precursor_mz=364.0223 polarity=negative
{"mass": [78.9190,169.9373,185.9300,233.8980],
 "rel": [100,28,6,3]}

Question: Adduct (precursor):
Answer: [M-H]-
Question: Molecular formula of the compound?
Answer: C13H20BrNO4S
Question: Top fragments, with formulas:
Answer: 169.9373 C6H3BrO-, 78.9190 Br-
Question: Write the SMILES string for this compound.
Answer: CCCOc1cc(S(=O)(=O)NC(CC)CO)ccc1Br
Question: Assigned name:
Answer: 4-bromo-N-(1-hydroxybutan-2-yl)-3-propoxybenzene-1-sulfonamide
Question: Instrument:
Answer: Bruker timsTOF Pro 2
Question: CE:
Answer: 60 eV
Question: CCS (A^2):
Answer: 176.9
